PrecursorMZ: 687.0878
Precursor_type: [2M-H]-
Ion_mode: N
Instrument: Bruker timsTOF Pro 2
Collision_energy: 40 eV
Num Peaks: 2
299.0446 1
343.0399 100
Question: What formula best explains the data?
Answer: C13H13FN2O6S
